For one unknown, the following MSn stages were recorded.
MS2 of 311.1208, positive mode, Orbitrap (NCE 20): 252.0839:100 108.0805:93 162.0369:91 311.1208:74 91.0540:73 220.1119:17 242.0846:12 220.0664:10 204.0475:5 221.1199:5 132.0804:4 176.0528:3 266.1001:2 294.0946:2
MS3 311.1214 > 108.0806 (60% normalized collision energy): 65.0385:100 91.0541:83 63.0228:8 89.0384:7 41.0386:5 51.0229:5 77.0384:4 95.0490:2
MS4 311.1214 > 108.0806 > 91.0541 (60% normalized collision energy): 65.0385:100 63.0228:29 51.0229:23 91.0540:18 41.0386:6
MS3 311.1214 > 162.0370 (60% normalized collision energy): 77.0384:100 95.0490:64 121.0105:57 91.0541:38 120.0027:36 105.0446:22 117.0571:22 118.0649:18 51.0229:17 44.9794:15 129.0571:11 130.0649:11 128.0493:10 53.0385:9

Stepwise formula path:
C18H19N2OS+ -(C11H9NOS)-> C7H10N+ -(H3N)-> C7H7+
C18H19N2OS+ -(C9H11NO)-> C9H8NS+
Q: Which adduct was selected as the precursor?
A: [M+H]+
Q: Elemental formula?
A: C18H18N2OS
Q: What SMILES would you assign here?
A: Cn1cc(SCC(=O)NCc2ccccc2)c2ccccc21
